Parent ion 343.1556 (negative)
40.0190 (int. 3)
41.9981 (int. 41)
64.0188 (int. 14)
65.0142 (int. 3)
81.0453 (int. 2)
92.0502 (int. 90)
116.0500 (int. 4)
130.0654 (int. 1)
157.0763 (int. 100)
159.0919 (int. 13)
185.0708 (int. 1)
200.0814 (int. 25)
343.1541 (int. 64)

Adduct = [M-H]-
Candidate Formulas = C21H20N4O (-2.4 ppm), C15H25ClN4O3 (+3.9 ppm), C18H29FOS2 (-4.4 ppm), C14H25N4O4P (+4.5 ppm); 25 CHNOPSFCl formulas within 5 ppm
Formula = C21H20N4O
Fragments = 200.0814 C11H10N3O-; 159.0919 C10H11N2-; 157.0763 C10H9N2-; 64.0188 C4H2N-; 41.9981 CNO-
Diagnostic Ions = 41.9981 = cyanate
Groups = amide; benzene ring; indole; pyrazole
Smiles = Cc1cnn(-c2ccccc2)c1C(=O)NCCc1c[nH]c2ccccc12
Name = N-[2-(1H-indol-3-yl)ethyl]-4-methyl-1-phenyl-1H-pyrazole-5-carboxamide
Instrument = Orbitrap ID-X, MSn scans merged into one pseudo-MS2
Collision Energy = stepped or merged NCE 20/30/40/60
